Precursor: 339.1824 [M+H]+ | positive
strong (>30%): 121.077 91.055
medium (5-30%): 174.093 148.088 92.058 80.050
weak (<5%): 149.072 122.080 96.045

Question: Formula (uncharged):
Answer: C19H22N4O2
Question: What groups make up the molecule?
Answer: amide, lactam, benzene ring
Question: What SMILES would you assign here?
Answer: Cc1nc(C)c(C(=O)NC2CCN(Cc3ccccc3)C2=O)nc1C
Question: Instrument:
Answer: Bruker timsTOF Pro 2
Question: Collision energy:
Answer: 40 eV
Question: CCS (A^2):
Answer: 185.8
